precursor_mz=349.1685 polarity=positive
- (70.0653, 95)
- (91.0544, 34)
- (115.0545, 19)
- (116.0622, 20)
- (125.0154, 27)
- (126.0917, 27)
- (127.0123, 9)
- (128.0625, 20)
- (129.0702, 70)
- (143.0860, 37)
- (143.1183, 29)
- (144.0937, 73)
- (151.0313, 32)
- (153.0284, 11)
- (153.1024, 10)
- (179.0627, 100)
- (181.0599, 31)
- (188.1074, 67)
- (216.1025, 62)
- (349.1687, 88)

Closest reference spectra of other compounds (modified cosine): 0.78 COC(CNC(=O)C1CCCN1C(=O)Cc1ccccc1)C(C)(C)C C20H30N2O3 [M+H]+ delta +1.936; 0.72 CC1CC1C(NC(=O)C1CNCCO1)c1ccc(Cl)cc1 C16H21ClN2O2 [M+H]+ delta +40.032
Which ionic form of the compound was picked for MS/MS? [M+H]+
Formulas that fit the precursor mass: C19H25ClN2O2 (+2.2 ppm), C9H26ClFN8OS (-3.0 ppm), C17H21F5N2 (-3.6 ppm), C14H23ClF2N6 (-8.2 ppm), C10H18F2N10O2 (+8.6 ppm); 59 CHNOPSFCl formulas within 10 ppm
What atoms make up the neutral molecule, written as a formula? C19H25ClN2O2
Which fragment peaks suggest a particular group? 125.0154 = chlorobenzyl
Structural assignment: C1CN(C)C(=O)CC1CNC(=O)C1(c2cccc(Cl)c2)CC(C)C1
Which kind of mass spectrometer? Bruker timsTOF Pro 2
Energy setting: stepped 20/40/60 eV
CCS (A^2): 185.6
